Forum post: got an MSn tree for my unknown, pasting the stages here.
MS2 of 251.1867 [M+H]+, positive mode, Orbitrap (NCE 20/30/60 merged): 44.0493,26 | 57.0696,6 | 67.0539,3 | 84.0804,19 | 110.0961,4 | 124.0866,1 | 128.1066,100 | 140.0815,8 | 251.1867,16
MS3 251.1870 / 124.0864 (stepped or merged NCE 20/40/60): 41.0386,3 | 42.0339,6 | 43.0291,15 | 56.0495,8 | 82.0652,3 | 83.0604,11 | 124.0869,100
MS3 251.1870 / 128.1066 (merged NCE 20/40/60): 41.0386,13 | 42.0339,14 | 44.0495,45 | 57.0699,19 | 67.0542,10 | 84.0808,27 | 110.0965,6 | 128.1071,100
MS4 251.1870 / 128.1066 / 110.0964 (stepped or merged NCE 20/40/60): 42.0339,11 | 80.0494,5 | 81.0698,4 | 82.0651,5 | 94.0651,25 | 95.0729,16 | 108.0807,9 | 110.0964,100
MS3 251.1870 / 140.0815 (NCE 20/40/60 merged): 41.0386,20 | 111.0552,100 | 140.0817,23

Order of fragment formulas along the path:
C13H23N4O+, minus C7H13NO gives C6H10N3+
C13H23N4O+, minus C6H9N3 gives C7H14NO+, minus H2O gives C7H12N+
{"formula": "C13H22N4O", "smiles": "CC1CN(Cc2nnc(C3CC3)n2C)CCC1O"}
